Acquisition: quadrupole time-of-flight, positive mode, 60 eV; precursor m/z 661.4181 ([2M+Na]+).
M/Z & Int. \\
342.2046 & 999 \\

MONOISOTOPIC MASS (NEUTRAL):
319.2147
Candidate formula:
C19H29NO3
Product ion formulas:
342.2046 C19H29NNaO3+
